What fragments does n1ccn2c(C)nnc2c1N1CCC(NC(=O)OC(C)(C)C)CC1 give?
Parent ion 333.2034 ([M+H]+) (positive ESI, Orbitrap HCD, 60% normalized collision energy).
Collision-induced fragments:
strong (>30%): 162.0774 [C7H8N5+] 216.1245 [C11H14N5+] 135.0665 [C6H7N4+]
medium (5-30%): 121.0508 [C5H5N4+] 188.0931 [C9H10N5+] 175.0980 [C9H11N4+] 57.0698 [C4H9+] 82.0650 [C5H8N+]
